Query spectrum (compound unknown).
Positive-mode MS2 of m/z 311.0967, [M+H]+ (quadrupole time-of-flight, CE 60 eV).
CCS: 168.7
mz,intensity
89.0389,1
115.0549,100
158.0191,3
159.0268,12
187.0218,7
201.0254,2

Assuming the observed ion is [M+H]+, M is 311.0967 - 1.0073 = 310.0894 Da.
Candidates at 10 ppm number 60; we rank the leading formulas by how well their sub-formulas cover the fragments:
C8H16ClFN8S +1.0 ppm, 100%
C13H15FN4O2S -1.8 ppm, 100%
C16H14N4OS +1.9 ppm, 100%
C12H14N4O6 -6.2 ppm, 100%
Equally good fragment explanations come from C16H14N4OS and C12H14N4O6. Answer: C16H14N4OS, with +1.9 ppm error and RDBE 12.
Peak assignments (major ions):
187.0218 C11H7OS+, loss of C5H8N4
159.0268 C10H7S+, loss of C6H8N4O
Each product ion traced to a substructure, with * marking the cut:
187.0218 *C(=O)c1sccc1-c1ccccc1
159.0268 *c1sccc1-c1ccccc1
The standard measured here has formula C16H14N4OS and structure O=C(c1sccc1-c1ccccc1)N1CC(n2ccnn2)C1.
